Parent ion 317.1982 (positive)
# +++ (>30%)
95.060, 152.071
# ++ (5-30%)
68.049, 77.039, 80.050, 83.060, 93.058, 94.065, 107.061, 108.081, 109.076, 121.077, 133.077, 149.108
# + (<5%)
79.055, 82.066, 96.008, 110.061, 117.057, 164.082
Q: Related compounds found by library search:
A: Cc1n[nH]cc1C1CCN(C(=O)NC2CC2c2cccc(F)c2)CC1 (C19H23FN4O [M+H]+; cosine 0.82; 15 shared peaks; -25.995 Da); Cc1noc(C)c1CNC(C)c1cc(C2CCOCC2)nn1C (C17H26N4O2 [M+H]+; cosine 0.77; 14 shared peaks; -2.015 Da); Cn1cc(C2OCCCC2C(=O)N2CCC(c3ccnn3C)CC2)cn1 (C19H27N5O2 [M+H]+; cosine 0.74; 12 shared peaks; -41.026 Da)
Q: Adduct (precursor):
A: [M+H]+
Q: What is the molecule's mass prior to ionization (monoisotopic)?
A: 316.1899
Q: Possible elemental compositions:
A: C14H25FN4O3 (-0.5 ppm), C16H29ClN2O2 (-2.6 ppm), C17H24N4O2 (+3.2 ppm), C14H28ClF3N2 (+5.1 ppm); 19 CHNOPSFCl formulas within 10 ppm
Q: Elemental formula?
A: C17H24N4O2
Q: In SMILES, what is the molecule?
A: O=C(c1cc(C(C)(C)C)on1)N1CCC(c2c[nH]nc2C)CC1
Q: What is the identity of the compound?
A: 1-(5-tert-butyl-1,2-oxazole-3-carbonyl)-4-(3-methyl-1H-pyrazol-4-yl)piperidine
Q: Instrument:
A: Bruker timsTOF Pro 2
Q: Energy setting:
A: 60 eV
Q: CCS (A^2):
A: 184.4
